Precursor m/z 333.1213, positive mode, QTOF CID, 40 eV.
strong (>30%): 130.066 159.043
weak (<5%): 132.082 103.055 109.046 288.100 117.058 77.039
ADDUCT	[M+H]+
FORMULA	C18H15F3N2O
GROUPS	amide, benzene ring, indole, trifluoromethyl
SMILES	FC(F)(F)c1cccc(CNC(=O)Cc2c[nH]c3ccccc23)c1
